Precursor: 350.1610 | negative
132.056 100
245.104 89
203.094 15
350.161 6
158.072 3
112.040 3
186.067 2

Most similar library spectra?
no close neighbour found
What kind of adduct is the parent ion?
[M-H]-
Formula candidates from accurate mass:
C14H21F4N5O (+0.2 ppm), C12H26N5O5P (+3.2 ppm), C19H21N5O2 (-3.6 ppm), C14H24F3N5S (-6.2 ppm), C11H25ClF3N5O2 (+9.7 ppm); 39 CHNOPSFCl formulas within 10 ppm
What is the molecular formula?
C19H21N5O2
Report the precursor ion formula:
C19H20N5O2-
What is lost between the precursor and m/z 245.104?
C7H7N
Proposed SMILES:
C(Cn1c(NC(=O)C(C)NC(C)=O)nc2ccccc21)c1ccccn1
Instrument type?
Bruker timsTOF Pro 2
Energy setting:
stepped 20/40/60 eV
CCS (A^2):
187.6
